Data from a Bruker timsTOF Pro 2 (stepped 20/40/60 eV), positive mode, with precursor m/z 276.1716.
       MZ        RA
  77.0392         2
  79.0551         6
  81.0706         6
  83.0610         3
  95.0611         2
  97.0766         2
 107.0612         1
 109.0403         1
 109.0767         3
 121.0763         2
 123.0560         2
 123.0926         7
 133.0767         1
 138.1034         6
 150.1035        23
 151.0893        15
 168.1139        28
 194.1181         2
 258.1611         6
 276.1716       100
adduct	[M+H]+
candidate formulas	C8H21N9S (+0.9 ppm), C13H26NO3P (-2.6 ppm), C14H26ClNO2 (-3.2 ppm), C15H21N3O2 (+3.4 ppm), C12H25N3O2S (-8.8 ppm); 10 CHNOPSFCl formulas within 10 ppm
formula	C15H21N3O2
precursor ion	C15H22N3O2+
fragments	168.1139 C8H14N3O+; 151.0893 C8H11N2O+; 150.1035 C8H12N3+; 138.1034 C7H12N3+; 123.0926 C7H11N2+
rdbe	7
smiles	Cn1ccnc1C1OCCC1NC(=O)C1CC1C1CC1
